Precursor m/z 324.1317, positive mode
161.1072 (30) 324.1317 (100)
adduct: [M+H]+
candidate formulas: C14H13N9O (+0.4 ppm), C16H16F3N3O (-0.4 ppm), C19H15F2N3 (+3.2 ppm), C12H18N7O2P (-4.8 ppm); 20 CHNOPSFCl formulas within 5 ppm
formula: C16H16F3N3O
precursor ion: C16H17F3N3O+
smiles: Cc1cc(N2CCC(Oc3ccc(C(F)(F)F)cn3)C2)ccn1
instrument: Orbitrap ID-X
collision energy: 20% (normalized)
